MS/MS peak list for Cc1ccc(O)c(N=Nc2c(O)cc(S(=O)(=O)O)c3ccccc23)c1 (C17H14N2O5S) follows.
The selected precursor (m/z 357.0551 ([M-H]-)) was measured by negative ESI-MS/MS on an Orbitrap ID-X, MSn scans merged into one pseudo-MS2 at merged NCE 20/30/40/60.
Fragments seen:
63.962 43 O2S-
79.957 3 O3S-
102.035 7 C7H4N-
126.035 6
144.045 9
145.029 5
170.025 12
171.032 4
172.040 80
221.999 2 C10H6O4S-
234.994 2 C10H5NO4S-
236.002 70 C10H6NO4S-
293.092 3
357.053 100 C17H13N2O5S-
